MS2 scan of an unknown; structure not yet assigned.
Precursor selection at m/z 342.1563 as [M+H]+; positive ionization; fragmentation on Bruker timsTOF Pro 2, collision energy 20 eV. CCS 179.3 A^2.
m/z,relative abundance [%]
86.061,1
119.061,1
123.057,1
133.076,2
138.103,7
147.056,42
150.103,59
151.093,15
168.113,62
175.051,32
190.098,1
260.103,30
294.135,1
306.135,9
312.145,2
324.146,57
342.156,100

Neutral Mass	341.1488
Precursor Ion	C17H20N5O3+
Fragments	324.146 C17H18N5O2+, 175.051 C9H7N2O2+, 168.113 C8H14N3O+, 150.103 C8H12N3+, 147.056 C8H7N2O+
Neutral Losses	H2O (water) to 324.146
Formula	C17H19N5O3
Rdbe	11
Groups	amide; benzene ring; imidazole; pyrazole
Smiles	Cn1nccc1C1OCCC1NC(=O)Cn1c(=O)[nH]c2ccccc21
